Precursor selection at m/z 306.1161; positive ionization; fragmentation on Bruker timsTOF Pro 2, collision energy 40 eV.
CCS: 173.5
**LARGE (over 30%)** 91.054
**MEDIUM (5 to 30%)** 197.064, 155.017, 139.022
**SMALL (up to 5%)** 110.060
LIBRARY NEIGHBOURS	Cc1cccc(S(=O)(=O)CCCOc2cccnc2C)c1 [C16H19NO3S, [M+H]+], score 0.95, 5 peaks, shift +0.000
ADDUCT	[M+H]+
NEUTRAL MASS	305.1086
CANDIDATE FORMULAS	C16H19NO3S (+0.8 ppm), C6H15ClF3N9 (-0.9 ppm), C17H12FN5 (+3.8 ppm), C8H18ClF2N5O3 (+7.2 ppm); 38 CHNOPSFCl formulas within 10 ppm
FORMULA	C16H19NO3S
RDBE	8
GROUPS	sulfone; benzene ring; pyridine
SMILES	Cc1cccc(S(=O)(=O)CCCOc2ccc(C)nc2)c1
